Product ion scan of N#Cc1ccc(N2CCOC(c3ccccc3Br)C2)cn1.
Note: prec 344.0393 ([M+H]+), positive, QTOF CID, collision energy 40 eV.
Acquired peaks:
MZ	intensity
146.072	100
132.056	96
344.040	49
193.077	47
119.061	45
104.063	44
194.084	43
182.944	38
182.981	36
180.965	35
105.045	34
168.965	26
162.067	19
300.013	17
118.053	15
220.088	13
Ion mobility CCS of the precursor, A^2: 175.7
